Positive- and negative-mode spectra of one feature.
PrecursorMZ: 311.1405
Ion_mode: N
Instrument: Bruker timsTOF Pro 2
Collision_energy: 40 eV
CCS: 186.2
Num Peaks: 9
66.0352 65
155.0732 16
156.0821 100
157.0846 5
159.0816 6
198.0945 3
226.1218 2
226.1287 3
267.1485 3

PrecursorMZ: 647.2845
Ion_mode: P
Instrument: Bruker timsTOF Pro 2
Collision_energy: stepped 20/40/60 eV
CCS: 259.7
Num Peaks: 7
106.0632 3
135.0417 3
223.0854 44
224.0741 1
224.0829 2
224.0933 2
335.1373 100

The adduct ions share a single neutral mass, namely 312.1478 from 311.1405 as [M-H]-, 312.1476 from 647.2845 as [2M+Na]+.
{"formula": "C18H20N2O3", "fragments": "from the [2M+Na]+ precursor, 335.1373 C18H20N2NaO3+, 223.0854 C14H11N2O+, 135.0417 C6H8NaO2+", "smiles": "CC(NC(=O)c1ccc(Cn2cccc2)cc1)(C(=O)O)C1CC1", "name": "2-cyclopropyl-2-({4-[(1H-pyrrol-1-yl)methyl]phenyl}formamido)propanoic acid"}
